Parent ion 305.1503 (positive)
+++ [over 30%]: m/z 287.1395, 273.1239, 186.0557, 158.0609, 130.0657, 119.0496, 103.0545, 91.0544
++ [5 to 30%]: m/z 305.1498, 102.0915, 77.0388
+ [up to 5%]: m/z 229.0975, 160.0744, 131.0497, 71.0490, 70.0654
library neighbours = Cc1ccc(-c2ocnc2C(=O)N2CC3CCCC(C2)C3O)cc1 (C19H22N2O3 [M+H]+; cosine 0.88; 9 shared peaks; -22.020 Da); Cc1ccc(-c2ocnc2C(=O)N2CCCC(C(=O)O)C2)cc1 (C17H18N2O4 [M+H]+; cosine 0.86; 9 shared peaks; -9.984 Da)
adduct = [M+H]+
neutral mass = 304.1423
candidate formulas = C8H22ClFN6O3 (+1.4 ppm), C16H20N2O4 (+2.4 ppm), C7H19F3N8S (+8.1 ppm); 29 CHNOPSFCl formulas within 10 ppm
formula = C16H20N2O4
diagnostic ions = 77.0388 = phenyl
name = N-(2-hydroxy-3-methoxypropyl)-N-methyl-5-(4-methylphenyl)-1,3-oxazole-4-carboxamide
smiles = COCC(O)CN(C)C(=O)c1ncoc1-c1ccc(C)cc1
instrument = Bruker timsTOF Pro 2
collision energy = 20/40/60 eV combined
ccs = 169.4
